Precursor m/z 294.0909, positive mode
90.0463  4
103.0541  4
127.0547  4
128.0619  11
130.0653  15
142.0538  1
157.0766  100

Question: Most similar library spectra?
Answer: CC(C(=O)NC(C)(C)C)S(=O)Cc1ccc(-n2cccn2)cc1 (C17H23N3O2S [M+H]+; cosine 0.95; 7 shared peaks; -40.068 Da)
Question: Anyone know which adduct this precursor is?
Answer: [M+H]+
Question: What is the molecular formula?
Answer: C13H15N3O3S
Question: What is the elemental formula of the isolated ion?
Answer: C13H16N3O3S+
Question: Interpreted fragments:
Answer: 157.0766 C10H9N2+, 90.0463 C7H6+
Question: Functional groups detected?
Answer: amide; sulfone; benzene ring; pyrazole
Question: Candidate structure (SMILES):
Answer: O=S(=O)(Cc1ccc(-n2cccn2)cc1)C(C)C(N)=O
Question: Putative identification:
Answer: 2-{[4-(1H-pyrazol-1-yl)phenyl]methanesulfonyl}propanamide
Question: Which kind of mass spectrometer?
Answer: Bruker timsTOF Pro 2
Question: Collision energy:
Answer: 40 eV
Question: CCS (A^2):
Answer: 158.4
